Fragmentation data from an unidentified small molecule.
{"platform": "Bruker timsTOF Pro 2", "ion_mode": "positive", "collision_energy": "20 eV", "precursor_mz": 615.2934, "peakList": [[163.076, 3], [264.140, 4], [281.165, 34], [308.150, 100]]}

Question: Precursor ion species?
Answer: [2M+H]+
Question: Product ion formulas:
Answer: 308.150 C16H22NO5+; 163.076 C10H11O2+
Question: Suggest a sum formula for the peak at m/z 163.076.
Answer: C10H11O2+
Question: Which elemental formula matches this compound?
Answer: C16H21NO5
Question: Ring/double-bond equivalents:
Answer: 7
Question: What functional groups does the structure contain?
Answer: carboxylic acid; amide; methoxy; benzene ring; morpholine
Question: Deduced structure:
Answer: COc1c(C)cc(C(=O)N2CCOCC2CC(=O)O)cc1C
